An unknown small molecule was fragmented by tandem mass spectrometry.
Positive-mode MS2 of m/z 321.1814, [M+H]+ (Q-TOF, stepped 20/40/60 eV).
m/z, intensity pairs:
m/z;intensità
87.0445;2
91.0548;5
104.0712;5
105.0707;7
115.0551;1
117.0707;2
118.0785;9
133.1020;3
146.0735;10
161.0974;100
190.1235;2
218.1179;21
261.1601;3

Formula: C17H24N2O4
Smiles: CC(=O)OCCNC(=O)CNC(=O)c1ccc(C(C)(C)C)cc1
